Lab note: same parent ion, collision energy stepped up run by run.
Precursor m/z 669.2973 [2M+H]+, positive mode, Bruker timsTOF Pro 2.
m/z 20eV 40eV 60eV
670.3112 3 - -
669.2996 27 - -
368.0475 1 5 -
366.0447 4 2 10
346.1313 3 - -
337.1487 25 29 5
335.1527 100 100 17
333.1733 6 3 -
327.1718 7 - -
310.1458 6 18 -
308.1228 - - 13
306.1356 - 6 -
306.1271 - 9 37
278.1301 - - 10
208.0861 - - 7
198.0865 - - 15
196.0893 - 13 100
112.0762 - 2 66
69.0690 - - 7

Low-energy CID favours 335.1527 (C18H24ClN2O2+), whereas high-energy CID favours 196.0893 (C11H15ClN+).
1. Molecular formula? C18H23ClN2O2
2. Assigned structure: CC1(C(=O)N2CCC(c3cccc(Cl)c3)CC2)CCC(=O)NC1
